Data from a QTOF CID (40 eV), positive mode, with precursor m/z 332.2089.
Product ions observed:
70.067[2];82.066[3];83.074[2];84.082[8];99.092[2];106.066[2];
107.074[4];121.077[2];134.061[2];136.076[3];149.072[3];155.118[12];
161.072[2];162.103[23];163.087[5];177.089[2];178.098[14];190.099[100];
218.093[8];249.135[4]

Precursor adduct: [M+H]+
Can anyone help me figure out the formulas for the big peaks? 190.099 C10H12N3O+; 178.098 C9H12N3O+; 162.103 C9H12N3+
Seeing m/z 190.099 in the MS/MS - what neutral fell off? C7H14N2O
Identify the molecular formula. C17H25N5O2
Compound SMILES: Cc1cc(C)c2c(OCC(=O)N(C)C3CCNCC3)nn(C)c2n1
Identify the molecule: N-methyl-N-(piperidin-4-yl)-2-({1,4,6-trimethyl-1H-pyrazolo[3,4-b]pyridin-3-yl}oxy)acetamide
